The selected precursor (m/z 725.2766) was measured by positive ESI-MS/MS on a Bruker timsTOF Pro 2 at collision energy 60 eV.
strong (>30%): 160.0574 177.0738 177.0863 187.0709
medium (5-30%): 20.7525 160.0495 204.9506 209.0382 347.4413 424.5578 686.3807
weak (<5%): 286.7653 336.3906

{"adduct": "[2M+H]+", "formula": "C18H17F3N4O", "rdbe": "11"}
